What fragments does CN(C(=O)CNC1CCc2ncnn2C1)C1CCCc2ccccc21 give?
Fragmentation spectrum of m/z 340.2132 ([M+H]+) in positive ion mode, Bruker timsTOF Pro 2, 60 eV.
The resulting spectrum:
add_peak(91.0546, 1000)
add_peak(115.0547, 96)
add_peak(116.0624, 207)
add_peak(122.0716, 275)
add_peak(129.0701, 173)
add_peak(131.0858, 877)
CCS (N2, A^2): 186.6
